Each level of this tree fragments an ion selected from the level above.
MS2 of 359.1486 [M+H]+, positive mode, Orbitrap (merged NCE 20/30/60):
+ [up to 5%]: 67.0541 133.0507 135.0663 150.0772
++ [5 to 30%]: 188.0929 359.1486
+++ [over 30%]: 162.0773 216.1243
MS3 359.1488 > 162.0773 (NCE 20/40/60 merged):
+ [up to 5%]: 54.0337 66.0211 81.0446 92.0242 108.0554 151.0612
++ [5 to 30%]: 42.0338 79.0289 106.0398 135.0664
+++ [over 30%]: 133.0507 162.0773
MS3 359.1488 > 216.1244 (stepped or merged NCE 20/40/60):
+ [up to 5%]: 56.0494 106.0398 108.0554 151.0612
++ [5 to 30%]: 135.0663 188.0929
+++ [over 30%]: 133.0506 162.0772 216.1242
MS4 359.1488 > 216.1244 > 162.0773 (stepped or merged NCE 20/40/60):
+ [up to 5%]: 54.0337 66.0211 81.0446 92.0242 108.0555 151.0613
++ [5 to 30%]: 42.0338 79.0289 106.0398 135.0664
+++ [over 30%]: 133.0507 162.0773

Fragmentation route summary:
C16H20ClN8+ -(C9H12ClN3)-> C7H8N5+
C16H20ClN8+ -(C5H6ClN3)-> C11H14N5+ -(C4H6)-> C7H8N5+
formula: C16H19ClN8
smiles: CN(c1ncc(Cl)cn1)C1CCN(c2ncnc3c2ncn3C)CC1
